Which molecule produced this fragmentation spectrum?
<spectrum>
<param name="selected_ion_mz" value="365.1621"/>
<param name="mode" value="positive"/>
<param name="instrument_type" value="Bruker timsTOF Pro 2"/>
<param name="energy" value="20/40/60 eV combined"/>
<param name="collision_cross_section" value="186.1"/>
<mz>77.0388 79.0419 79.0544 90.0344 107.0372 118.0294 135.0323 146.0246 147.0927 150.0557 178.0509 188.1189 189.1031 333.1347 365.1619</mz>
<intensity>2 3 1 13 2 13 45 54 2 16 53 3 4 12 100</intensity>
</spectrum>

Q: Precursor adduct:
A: [M+H]+
Q: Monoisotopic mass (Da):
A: 364.1535
Q: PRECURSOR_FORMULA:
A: C20H21N4O3+
Q: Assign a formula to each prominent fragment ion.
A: 178.0509 C9H8NO3+; 150.0557 C8H8NO2+; 146.0246 C8H4NO2+
Q: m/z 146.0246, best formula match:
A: C8H4NO2+
Q: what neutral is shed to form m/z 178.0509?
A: C11H13N3
Q: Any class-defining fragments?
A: 77.0388 = phenyl
Q: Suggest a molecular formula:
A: C20H20N4O3
Q: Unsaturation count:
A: 13
Q: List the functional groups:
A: amide; methoxy; carbamate; benzene ring; pyrazole
Q: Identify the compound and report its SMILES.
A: O=C(Nc1cc(C)nn1-c1ccc(C)cc1)c1cccc(NC(=O)OC)c1
